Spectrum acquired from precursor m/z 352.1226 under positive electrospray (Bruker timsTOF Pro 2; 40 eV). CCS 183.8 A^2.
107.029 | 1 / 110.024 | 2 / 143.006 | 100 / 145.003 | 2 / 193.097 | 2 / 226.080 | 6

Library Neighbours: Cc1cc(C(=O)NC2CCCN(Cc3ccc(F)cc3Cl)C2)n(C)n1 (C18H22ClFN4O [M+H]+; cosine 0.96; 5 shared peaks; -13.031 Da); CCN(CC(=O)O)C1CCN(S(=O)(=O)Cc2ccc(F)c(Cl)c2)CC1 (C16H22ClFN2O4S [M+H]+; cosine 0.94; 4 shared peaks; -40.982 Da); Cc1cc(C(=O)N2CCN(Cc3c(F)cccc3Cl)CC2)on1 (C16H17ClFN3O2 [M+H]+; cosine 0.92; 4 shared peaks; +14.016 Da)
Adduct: [M+H]+
Neutral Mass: 351.1150
Formula: C17H19ClFN3O2
Smiles: Cc1cc(C(=O)NC2CCCN(Cc3ccc(F)cc3Cl)C2)no1
